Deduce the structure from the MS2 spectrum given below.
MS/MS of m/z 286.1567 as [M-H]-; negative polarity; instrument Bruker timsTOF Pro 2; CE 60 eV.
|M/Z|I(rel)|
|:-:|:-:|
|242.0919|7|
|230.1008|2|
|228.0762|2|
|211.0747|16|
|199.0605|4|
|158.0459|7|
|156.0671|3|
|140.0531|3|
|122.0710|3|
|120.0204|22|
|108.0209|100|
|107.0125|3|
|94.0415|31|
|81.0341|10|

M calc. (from [M-H]-): 286.1567 + 1.0073 = 287.1640 Da
Candidate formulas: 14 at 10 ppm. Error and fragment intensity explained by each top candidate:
C16H21N3O2 +2.1 ppm, 98%
C11H22ClN7 +5.1 ppm, 88%
C9H18FN9O +7.5 ppm, 94%
Consensus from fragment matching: C16H21N3O2 (+2.1 ppm error, RDBE 8).
My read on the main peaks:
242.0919 C13H12N3O2-, loss of C3H8
120.0204 C5H2N3O-, loss of C11H18O
108.0209 C4H2N3O-, loss of C12H18O
94.0415 C4H4N3-, loss of C12H16O2
Structure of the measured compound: 4-(methoxymethyl)-N-[1-(2-methylpropyl)-1H-pyrazol-5-yl]benzamide, C16H21N3O2, COCc1ccc(C(=O)Nc2ccnn2CC(C)C)cc1.
